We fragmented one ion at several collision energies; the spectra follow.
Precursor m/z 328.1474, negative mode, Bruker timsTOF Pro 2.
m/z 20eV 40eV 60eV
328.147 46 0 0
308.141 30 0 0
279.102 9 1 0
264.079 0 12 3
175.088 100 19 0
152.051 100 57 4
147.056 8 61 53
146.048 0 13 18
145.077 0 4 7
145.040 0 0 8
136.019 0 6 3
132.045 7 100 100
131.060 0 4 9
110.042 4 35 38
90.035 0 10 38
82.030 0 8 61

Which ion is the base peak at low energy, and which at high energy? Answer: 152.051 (C8H7FNO-) and 132.045 (C8H6NO-), respectively.
Adduct: [M-H]-
Fragments: 308.141 C18H18N3O2-, 264.079 C15H10N3O2-, 175.088 C10H11N2O-, 152.051 C8H7FNO-, 147.056 C8H7N2O-, 146.048 C8H6N2O-, 132.045 C8H6NO-, 110.042 C6H5FN-
Formula: C18H20FN3O2
Name: 5-acetamido-N-[2-(ethylamino)-4-methylphenyl]-2-fluorobenzamide
Smiles: CCNc1cc(C)ccc1NC(=O)c1cc(NC(C)=O)ccc1F
